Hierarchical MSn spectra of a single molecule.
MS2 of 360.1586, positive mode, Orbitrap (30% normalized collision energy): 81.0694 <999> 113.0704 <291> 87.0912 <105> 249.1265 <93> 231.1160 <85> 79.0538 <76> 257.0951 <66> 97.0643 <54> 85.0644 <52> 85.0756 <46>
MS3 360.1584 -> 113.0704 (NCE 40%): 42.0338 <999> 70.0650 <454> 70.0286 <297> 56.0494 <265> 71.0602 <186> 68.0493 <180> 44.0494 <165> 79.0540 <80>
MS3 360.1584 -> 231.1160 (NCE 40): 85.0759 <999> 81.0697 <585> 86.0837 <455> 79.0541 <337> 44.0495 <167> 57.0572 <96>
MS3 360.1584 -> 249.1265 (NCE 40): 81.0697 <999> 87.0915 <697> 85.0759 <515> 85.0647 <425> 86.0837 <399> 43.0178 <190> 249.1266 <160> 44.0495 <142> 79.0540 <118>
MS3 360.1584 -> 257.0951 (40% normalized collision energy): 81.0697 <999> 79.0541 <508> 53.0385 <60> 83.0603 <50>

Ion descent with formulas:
C15H26N3O5S+ -(C10H17NO4S)-> C5H9N2O+
C15H26N3O5S+ -(C5H7NO3)-> C10H19N2O2S+
C15H26N3O5S+ -(C5H5NO2)-> C10H21N2O3S+
C15H26N3O5S+ -(C4H9NO2)-> C11H17N2O3S+
Q: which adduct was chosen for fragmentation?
[M+H]+
Formula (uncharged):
C15H25N3O5S
Which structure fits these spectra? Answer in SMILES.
C1(CS(=O)(=O)N2CCN(C(=O)C(=O)NC3CC3)CC2)CCCCO1
Identified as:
N-cyclopropyl-2-{4-[(oxan-2-yl)methanesulfonyl]piperazin-1-yl}-2-oxoacetamide
